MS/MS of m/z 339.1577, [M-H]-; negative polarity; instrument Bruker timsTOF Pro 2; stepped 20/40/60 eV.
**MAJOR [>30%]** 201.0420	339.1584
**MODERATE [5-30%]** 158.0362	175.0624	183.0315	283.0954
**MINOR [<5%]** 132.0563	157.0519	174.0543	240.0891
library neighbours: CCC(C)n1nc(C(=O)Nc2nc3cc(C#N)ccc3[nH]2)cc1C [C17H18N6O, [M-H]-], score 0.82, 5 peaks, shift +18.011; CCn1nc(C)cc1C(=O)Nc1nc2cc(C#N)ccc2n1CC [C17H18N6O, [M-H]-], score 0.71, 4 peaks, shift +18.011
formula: C17H20N6O2
smiles: CCC(C)n1nc(C(=O)Nc2nc3cc(C(N)=O)ccc3[nH]2)cc1C
